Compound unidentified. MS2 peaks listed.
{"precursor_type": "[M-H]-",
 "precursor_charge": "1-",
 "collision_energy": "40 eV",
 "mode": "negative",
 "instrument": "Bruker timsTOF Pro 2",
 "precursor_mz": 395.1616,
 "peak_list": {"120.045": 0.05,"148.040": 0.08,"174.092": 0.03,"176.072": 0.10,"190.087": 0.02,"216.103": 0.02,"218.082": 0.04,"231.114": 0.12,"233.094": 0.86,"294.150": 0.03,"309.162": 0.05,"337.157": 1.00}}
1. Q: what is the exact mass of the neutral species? 396.1685
2. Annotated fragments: 337.157 C20H21N2O3-; 309.162 C19H21N2O2-; 233.094 C12H13N2O3-; 231.114 C13H15N2O2-; 218.082 C12H12NO3-; 176.072 C10H10NO2-; 148.040 C8H6NO2-; 120.045 C7H6NO-
3. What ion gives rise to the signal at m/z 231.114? C13H15N2O2-
4. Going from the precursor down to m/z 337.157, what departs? C2H2O2
5. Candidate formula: C22H24N2O5
6. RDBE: 12
7. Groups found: carboxylic acid; amide; lactam; benzene ring
8. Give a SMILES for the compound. Cc1ccc(CN2C(=O)CCC2C(=O)NCc2cccc(OCC(=O)O)c2)cc1
